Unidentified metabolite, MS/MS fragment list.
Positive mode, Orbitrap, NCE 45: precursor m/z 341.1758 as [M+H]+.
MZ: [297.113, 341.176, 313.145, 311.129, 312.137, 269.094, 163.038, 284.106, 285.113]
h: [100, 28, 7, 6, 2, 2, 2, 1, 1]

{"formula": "C22H20N4", "smiles": "CCN(CC)c1cc(-c2ccccc2)c(C#N)c2nc3ccccc3n12"}
